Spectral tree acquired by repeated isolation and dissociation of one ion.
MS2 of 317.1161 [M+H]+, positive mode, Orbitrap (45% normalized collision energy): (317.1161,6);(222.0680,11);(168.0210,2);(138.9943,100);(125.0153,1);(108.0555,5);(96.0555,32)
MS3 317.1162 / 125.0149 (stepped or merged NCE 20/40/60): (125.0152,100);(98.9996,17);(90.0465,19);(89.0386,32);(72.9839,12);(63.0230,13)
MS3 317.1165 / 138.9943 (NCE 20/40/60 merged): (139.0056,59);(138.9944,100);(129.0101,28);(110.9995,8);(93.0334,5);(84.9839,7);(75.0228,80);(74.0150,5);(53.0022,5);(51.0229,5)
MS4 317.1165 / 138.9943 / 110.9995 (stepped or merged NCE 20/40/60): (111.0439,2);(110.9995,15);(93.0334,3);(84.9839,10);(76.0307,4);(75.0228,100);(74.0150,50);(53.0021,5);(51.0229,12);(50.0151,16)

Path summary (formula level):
C16H18ClN4O+, minus C9H14N4 gives C7H4ClO+, minus CO gives C6H4Cl+
{"formula": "C16H17ClN4O", "smiles": "C1CC(Nc2ccncn2)CCN1C(=O)c1ccccc1Cl"}
